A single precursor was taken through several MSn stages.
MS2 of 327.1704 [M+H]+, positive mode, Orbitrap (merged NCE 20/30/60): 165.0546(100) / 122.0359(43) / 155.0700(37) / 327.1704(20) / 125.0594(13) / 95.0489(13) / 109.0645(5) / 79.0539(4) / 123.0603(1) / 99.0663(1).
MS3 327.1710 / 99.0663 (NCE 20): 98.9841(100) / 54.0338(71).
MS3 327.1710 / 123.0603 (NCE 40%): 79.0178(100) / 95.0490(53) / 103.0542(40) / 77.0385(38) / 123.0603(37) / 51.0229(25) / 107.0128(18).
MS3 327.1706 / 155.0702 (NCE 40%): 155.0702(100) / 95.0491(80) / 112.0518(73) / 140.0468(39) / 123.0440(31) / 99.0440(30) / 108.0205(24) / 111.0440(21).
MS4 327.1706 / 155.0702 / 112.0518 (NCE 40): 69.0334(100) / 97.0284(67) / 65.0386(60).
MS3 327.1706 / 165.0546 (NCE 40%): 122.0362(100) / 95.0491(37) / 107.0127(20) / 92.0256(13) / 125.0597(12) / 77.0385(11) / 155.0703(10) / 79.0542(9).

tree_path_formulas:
C19H23N2O3+, minus C10H14N2 gives C9H9O3+
- Identify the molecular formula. C19H22N2O3
- SMILES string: COc1cc(OC)cc(C(=O)N2CCC(Nc3ccccc3)C2)c1
